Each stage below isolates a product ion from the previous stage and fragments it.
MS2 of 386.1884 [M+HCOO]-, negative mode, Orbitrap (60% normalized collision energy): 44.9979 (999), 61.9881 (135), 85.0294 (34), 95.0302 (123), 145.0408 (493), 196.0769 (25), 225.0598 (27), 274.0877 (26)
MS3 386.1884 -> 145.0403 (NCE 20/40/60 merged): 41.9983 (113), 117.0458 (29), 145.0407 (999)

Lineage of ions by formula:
C21H25FN3O3- -(C13H20FNO2)-> C8H5N2O-
Suggest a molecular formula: C20H24FN3O
Translate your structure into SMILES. CCN(CC)CCN1C(=O)c2ccccc2NC1c1cccc(F)c1
